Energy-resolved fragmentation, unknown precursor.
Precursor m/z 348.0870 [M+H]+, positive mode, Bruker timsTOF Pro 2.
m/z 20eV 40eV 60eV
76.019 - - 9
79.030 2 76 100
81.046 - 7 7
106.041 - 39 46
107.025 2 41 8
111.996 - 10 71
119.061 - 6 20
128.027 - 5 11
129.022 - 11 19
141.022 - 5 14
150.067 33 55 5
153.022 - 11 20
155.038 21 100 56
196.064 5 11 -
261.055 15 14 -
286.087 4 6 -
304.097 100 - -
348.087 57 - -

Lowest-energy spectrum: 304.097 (C14H15ClN5O+) on top. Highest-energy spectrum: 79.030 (C4H3N2+) on top.
Q: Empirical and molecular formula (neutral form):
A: C15H14ClN5O3
Q: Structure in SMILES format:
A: c1cc(N2CCN(C(=O)c3cnc(C(=O)O)cn3)CC2)ncc1Cl
Q: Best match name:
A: 5-[4-(5-chloropyridin-2-yl)piperazine-1-carbonyl]pyrazine-2-carboxylic acid
